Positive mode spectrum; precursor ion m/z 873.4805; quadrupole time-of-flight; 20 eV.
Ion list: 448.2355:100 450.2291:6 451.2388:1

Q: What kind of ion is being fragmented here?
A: [2M+Na]+
Q: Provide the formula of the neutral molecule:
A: C20H35N5O3S
